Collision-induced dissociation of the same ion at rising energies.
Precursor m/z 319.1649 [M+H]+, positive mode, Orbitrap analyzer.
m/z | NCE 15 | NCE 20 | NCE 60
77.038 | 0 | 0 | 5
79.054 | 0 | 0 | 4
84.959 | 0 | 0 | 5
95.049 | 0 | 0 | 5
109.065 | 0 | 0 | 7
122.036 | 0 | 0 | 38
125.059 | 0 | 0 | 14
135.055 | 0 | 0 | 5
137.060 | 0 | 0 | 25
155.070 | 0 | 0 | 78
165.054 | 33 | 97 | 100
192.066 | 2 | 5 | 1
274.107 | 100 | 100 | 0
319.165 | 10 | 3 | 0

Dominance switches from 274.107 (C15H16NO4+) to 165.054 (C9H9O3+) across the collision energy range.
State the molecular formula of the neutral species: C17H22N2O4
Resolved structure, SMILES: COc1cc(OC)cc(C(=O)NCC(c2ccco2)N(C)C)c1
